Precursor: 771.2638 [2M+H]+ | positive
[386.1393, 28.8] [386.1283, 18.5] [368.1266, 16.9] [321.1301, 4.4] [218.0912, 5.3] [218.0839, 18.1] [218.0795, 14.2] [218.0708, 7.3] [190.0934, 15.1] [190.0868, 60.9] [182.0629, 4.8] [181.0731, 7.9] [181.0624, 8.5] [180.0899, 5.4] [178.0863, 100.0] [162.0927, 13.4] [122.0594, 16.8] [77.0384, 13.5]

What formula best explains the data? C19H19N3O6
The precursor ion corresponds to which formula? C38H39N6O12+
Peak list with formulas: 218.0795 C12H12NO3+; 190.0868 C11H12NO2+; 178.0863 C10H12NO2+; 122.0594 C7H8NO+; 77.0384 C6H5+
SMILES: COc1ccc([N+](=O)[O-])cc1NC(=O)COc1cccc(N2CCCC2=O)c1
Instrument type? Bruker timsTOF Pro 2
Which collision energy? 60 eV
CCS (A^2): 249.7
